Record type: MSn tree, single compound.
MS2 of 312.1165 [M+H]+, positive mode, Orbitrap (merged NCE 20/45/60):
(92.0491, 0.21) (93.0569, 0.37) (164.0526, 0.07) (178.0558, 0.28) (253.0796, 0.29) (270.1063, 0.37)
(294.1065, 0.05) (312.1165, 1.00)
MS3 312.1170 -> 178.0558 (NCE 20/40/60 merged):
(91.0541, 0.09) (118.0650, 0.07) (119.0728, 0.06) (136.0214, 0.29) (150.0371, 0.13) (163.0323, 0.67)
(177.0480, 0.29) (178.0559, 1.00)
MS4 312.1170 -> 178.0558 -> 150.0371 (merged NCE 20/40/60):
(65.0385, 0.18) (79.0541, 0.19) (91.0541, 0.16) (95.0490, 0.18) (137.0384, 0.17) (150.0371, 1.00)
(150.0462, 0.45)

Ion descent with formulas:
C17H18N3OS+ -(C8H8NO)-> C9H10N2S+ -(CH2N)-> C8H8NS+
formula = C17H17N3OS
smiles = CC(=O)N(Cc1cccnc1)c1nc2cc(C)c(C)cc2s1
